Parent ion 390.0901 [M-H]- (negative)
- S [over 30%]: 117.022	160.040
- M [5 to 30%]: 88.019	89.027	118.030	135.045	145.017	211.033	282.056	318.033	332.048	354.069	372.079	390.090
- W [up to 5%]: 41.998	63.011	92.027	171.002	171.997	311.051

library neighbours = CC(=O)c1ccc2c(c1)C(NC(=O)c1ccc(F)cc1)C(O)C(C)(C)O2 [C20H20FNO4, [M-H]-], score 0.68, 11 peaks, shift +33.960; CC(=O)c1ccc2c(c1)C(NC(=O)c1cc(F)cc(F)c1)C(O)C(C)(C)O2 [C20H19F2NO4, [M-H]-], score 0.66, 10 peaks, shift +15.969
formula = C20H19ClFNO4
fragments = 354.069 C20H14ClFNO2-; 160.040 C9H6NO2-; 135.045 C8H7O2-; 118.030 C7H4NO-; 117.022 C7H3NO-
neutral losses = H4O2 (two waters) to 354.069
diagnostic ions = 41.998 = cyanate
smiles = CC(=O)c1ccc2c(c1)C(NC(=O)c1ccc(F)c(Cl)c1)C(O)C(C)(C)O2
name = Tonabersat
instrument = Orbitrap ID-X, MSn scans merged into one pseudo-MS2
collision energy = stepped or merged NCE 20/30/40/60
